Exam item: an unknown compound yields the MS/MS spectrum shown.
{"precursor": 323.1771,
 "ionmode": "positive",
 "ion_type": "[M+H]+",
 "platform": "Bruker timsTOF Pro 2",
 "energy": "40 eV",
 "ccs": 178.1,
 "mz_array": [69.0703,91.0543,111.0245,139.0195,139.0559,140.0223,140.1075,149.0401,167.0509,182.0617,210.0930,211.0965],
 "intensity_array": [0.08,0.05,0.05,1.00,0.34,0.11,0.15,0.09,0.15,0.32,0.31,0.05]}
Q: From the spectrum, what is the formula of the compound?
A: C17H23FN2O3
Q: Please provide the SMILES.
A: CCOc1c(F)cccc1C(=O)NCCNC(=O)C1CCCC1
